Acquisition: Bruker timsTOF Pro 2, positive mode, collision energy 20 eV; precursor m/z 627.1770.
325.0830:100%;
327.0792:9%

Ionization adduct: [2M+Na]+
Molecular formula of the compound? C15H15ClN4O
Rings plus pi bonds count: 10
